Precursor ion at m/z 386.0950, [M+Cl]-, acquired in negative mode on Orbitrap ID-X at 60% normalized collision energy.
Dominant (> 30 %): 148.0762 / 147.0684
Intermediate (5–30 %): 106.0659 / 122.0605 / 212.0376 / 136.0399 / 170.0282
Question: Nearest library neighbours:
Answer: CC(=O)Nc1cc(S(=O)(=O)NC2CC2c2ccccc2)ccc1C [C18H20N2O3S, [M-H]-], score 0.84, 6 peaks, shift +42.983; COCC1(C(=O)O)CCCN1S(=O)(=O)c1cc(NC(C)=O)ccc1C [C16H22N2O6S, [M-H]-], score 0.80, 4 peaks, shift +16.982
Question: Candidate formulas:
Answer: C16H21N3O4S (+0.9 ppm), C17H17N7S (-2.9 ppm), C17H22FN3S2 (+4.8 ppm); 41 CHNOPSFCl formulas within 5 ppm
Question: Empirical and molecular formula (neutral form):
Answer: C16H21N3O4S
Question: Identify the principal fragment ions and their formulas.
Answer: 148.0762 C9H10NO-, 122.0605 C7H8NO-, 106.0659 C7H8N-
Question: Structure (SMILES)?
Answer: CC(=O)Nc1cc(S(=O)(=O)N2CCN(C3CC3)C(=O)C2)ccc1C
